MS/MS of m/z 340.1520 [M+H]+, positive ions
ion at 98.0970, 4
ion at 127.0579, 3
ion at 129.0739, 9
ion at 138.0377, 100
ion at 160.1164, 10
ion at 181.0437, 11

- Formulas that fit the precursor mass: C13H26FN3O2S2 (-1.0 ppm), C16H25N3OS2 (+2.4 ppm), C18H26ClNOS (+7.0 ppm), C16H22FN3O2S (+9.0 ppm); 48 CHNOPSFCl formulas within 10 ppm
- What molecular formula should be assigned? C16H25N3OS2
- Identify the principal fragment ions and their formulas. 181.0437 C8H9N2OS+; 160.1164 C8H18NS+; 138.0377 C7H8NS+
- Which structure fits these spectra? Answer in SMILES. CCSC1CCC(N(C)C(=O)NCc2csc(C3CC3)n2)C1
- Instrument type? Bruker timsTOF Pro 2
- Energy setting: 40 eV
- CCS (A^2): 182.7
